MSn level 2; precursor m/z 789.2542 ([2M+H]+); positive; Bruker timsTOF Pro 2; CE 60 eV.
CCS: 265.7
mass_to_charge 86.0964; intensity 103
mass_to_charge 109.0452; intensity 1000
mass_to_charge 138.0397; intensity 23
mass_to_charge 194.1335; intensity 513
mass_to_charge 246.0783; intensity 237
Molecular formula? C16H19FN6O3S. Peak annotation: 109.0452 C7H6F+, 86.0964 C5H12N+. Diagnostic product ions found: 109.0452 = fluorobenzyl. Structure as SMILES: CC(C)CC(NS(=O)(=O)Cc1ccccc1F)c1nc(-c2nnc[nH]2)no1.
